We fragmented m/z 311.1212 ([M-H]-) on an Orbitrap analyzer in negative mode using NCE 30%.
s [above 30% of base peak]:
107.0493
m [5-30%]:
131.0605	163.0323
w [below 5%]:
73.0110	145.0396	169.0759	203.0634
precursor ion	C18H19N2OS-
formula	C18H20N2OS
rdbe	10
groups	thioether; benzene ring; imidazole
smiles	Cc1cccc(OCCCSCc2nc3ccccc3[nH]2)c1
